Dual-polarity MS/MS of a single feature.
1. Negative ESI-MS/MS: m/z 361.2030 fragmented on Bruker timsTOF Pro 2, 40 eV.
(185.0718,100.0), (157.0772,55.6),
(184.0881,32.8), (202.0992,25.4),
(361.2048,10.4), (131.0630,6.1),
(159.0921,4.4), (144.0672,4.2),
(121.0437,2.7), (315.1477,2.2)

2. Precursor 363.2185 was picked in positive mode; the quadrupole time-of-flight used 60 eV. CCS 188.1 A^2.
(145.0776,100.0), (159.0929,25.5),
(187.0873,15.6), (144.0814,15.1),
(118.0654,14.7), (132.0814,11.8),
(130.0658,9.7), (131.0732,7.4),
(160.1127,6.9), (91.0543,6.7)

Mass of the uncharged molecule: 362.2103 from 361.2030 as [M-H]-; 362.2112 from 363.2185 as [M+H]+.
1. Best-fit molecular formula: C22H26N4O
2. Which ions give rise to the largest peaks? from the [M-H]- precursor, 202.0992 C11H12N3O-, 185.0718 C11H9N2O-, 184.0881 C11H10N3-, 157.0772 C10H9N2-, 131.0630 C8H7N2-
3. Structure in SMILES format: Cc1cccc2[nH]c(CCC(=O)NCC3CCN(C)c4ccccc43)nc12
